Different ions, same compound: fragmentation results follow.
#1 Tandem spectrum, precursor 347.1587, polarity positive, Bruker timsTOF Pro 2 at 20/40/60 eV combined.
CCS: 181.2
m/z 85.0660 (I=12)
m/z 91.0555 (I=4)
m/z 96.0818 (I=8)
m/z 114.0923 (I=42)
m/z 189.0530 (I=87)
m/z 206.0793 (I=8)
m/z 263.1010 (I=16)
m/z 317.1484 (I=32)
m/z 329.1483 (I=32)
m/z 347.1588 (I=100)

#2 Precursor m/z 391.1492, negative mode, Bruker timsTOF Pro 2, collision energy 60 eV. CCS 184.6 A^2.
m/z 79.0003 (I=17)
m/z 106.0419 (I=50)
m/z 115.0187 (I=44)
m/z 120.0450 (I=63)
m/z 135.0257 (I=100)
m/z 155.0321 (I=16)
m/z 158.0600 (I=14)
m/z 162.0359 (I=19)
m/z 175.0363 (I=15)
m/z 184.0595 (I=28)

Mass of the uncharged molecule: 346.1514 from 347.1587 as [M+H]+; 346.1510 from 391.1492 as [M+HCOO]-.
Formula	C16H21F3N2O3
Fragments	from the [M+HCOO]- precursor, 162.0359 C9H5FNO-; 135.0257 C8H4FO-; 120.0450 C7H6NO-; 115.0187 C8H3O-; 106.0419 C7H6O-
Smiles	CC1OCCC1NCC(=O)NCc1cccc(OCC(F)(F)F)c1
